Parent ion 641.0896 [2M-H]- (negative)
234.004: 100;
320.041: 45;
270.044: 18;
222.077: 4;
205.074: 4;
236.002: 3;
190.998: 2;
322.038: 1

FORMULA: C12H13F2NO5S
PRECURSOR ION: C24H25F4N2O10S2-
RDBE: 6
SMILES: c1cc(C(=O)NCC(C)C(=O)O)ccc1S(=O)(=O)C(F)F
INSTRUMENT: Bruker timsTOF Pro 2
COLLISION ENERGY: 60 eV
CCS: 229.5
